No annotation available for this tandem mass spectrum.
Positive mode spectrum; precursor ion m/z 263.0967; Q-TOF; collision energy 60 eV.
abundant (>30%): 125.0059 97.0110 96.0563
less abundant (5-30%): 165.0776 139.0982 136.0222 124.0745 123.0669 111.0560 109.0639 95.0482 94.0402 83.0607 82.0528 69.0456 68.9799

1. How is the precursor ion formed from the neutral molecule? [M+H]+
2. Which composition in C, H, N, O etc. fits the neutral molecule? C12H14N4OS
3. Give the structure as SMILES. Cc1cscc1C(=O)Nc1cncnc1N(C)C
